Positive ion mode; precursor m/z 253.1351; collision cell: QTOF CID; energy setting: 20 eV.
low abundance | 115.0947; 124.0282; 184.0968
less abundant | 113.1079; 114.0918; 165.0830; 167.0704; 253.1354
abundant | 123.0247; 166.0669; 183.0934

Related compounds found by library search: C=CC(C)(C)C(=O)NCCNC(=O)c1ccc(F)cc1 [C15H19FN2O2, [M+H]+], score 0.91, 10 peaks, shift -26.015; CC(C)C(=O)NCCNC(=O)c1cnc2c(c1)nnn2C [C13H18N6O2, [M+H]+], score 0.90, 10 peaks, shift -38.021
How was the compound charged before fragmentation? [M+H]+
What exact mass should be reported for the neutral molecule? 252.1274
Formulas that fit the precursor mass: C6H17FN8S (-1.1 ppm), C13H17FN2O2 (+1.7 ppm), C8H18ClFN6 (+5.0 ppm), C12H22ClFO2 (-5.6 ppm), C8H20N4O3S (+8.8 ppm); 12 CHNOPSFCl formulas within 10 ppm
Which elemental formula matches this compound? C13H17FN2O2
What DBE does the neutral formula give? 6
What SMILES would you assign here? CC(C)C(=O)NCCNC(=O)c1ccc(F)cc1
What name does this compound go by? N-{2-[(4-fluorophenyl)formamido]ethyl}-2-methylpropanamide
